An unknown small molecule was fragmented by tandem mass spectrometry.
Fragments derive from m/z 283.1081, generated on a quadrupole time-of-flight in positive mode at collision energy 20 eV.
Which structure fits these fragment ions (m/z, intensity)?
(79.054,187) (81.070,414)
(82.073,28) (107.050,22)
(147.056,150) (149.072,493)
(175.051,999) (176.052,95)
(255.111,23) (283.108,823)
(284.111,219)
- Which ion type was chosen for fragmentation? [M+H-H2O]+
- What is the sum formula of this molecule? C16H16N2O4
- Sum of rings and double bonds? 10
- Substructure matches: carboxylic acid; amide; methoxy; nitrile; benzene ring
- What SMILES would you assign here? COc1ccc(C#N)cc1NC(=O)C1CC=CCC1C(=O)O
